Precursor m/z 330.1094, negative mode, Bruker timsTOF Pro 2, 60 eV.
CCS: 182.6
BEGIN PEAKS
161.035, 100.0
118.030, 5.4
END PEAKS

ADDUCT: [M-H]-
NEUTRAL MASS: 331.1168
FORMULA: C16H17N3O5
GROUPS: carboxylic acid, amide, benzene ring, pyrrolidine, pyrimidine
SMILES: [nH]1c(=O)c2ccccc2n(CCC(=O)N2CCC(C(=O)O)C2)c1=O
